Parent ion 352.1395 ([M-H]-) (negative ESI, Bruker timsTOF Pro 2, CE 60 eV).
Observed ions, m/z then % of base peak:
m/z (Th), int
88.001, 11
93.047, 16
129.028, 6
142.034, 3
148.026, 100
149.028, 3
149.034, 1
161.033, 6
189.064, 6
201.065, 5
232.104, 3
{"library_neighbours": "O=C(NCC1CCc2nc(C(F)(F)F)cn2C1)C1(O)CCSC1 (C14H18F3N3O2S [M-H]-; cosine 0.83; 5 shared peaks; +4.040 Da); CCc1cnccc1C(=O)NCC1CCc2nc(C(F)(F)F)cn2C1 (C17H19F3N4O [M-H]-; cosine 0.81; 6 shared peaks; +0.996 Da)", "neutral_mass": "353.1463", "formula": "C16H18F3N5O", "fragments": "201.065 C9H8F3N2-; 189.064 C8H8F3N2-; 161.033 C6H4F3N2-", "groups": "urea, pyridine, imidazole, trifluoromethyl", "smiles": "CN(CC1CCc2nc(C(F)(F)F)cn2C1)C(=O)Nc1ccncc1"}
